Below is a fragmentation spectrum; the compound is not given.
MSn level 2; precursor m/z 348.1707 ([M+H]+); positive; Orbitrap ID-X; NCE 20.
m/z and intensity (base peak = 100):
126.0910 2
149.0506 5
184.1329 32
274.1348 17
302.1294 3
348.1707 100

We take [M+H]+, so the intact neutral weighs 348.1707 - 1.0073 = 347.1634 Da.
Elemental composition C18H22FN3O3 (-3.2 ppm, RDBE 9), picked from 23 formulas within 5 ppm.
MS2 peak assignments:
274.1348 C15H17FN3O+, loss of C3H6O2
184.1329 C10H18NO2+, loss of C8H5FN2O
149.0506 C8H6FN2+, loss of C10H17NO3
Substructures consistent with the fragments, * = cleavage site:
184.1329 *CC1CCCN(C(=O)COCC)C1
Identified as CCOCC(=O)N1CCCC(Cc2nc(-c3ccccc3F)no2)C1 (molecular formula C18H22FN3O3).
